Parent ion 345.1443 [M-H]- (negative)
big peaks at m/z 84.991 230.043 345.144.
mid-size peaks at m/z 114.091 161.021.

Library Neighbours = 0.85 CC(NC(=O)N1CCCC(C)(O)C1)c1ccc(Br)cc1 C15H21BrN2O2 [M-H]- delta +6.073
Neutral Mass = 346.1504
Formula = C16H21F3N2O3
Fragments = 230.043 C10H7F3NO2-, 114.091 C6H12NO-, 84.991 CF3O-
Rdbe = 6
Smiles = CC1CN(C(=O)NC(C)c2ccc(OC(F)(F)F)cc2)CC(C)O1
Instrument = Bruker timsTOF Pro 2
Collision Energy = stepped 20/40/60 eV
Ccs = 183.5
